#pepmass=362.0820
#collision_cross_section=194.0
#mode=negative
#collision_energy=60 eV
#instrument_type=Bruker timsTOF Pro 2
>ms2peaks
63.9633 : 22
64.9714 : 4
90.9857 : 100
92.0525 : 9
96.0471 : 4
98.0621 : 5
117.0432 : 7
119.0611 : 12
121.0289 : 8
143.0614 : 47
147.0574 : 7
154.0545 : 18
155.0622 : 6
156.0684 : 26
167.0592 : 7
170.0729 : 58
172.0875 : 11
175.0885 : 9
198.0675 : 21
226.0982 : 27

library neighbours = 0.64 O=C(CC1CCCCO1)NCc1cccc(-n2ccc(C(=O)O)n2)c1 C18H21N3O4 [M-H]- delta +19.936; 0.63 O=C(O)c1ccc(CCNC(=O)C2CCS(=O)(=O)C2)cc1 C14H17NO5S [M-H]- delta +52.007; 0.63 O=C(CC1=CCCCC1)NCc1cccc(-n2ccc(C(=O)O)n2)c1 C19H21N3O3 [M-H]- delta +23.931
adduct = [M-H]-
candidate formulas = C16H17N3O5S (+1.1 ppm), C18H14N5O2P (+2.1 ppm), C20H9N7O (+6.7 ppm); 108 CHNOPSFCl formulas within 10 ppm
formula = C16H17N3O5S
smiles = O=C(O)c1ccn(-c2cccc(CNC(=O)C3CCS(=O)(=O)C3)c2)n1
